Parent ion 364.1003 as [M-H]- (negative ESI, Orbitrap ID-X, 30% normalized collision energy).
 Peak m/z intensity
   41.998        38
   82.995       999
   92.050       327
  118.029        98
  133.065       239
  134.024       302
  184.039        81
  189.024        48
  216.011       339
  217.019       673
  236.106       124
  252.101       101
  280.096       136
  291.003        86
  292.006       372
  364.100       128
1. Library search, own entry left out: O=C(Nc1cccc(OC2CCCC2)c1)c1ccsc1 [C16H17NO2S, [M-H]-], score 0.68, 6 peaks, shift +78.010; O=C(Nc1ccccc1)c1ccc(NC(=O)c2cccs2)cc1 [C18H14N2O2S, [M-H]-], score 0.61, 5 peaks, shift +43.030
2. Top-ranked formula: C21H19NO3S
3. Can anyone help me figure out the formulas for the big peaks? 280.096 C17H14NO3-; 236.106 C16H14NO-; 217.019 C11H7NO2S-; 216.011 C11H6NO2S-; 134.024 C7H4NO2-; 133.065 C9H9O-; 92.050 C6H6N-; 82.995 C4H3S-
4. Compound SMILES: Cc1ccc(C(=O)COc2cccc(NC(=O)c3cccs3)c2)cc1C
